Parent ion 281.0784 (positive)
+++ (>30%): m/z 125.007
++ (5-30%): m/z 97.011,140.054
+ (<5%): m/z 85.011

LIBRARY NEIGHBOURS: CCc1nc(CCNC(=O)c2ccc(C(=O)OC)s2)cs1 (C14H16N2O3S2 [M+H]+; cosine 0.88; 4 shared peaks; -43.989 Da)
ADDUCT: [M+H]+
FORMULA: C13H16N2OS2
PRECURSOR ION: C13H17N2OS2+
FRAGMENTS: 140.054 C7H10NS+, 125.007 C6H5OS+, 97.011 C5H5S+
RDBE: 7
NAME: N-[2-(2-ethyl-1,3-thiazol-4-yl)ethyl]-5-methylthiophene-2-carboxamide
SMILES: CCc1nc(CCNC(=O)c2ccc(C)s2)cs1
INSTRUMENT: Bruker timsTOF Pro 2
COLLISION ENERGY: 40 eV
CCS: 163.2
